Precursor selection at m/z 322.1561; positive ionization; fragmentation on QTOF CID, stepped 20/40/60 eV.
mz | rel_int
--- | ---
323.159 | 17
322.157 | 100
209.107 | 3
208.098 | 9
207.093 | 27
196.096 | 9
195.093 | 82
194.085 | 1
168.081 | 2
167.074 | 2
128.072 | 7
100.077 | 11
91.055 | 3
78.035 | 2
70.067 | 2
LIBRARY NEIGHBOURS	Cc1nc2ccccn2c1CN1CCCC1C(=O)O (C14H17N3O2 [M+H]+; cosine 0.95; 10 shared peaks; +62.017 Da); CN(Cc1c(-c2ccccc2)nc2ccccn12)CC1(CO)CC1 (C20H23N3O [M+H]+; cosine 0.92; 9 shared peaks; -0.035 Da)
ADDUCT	[M+H]+
NEUTRAL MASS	321.1477
FORMULA	C19H19N3O2
FRAGMENTS	209.107 C14H13N2+; 207.093 C14H11N2+; 195.093 C13H11N2+; 128.072 C6H10NO2+; 100.077 C5H10NO+
SMILES	O=C(O)C1CCCN1Cc1c(-c2ccccc2)nc2ccccn12
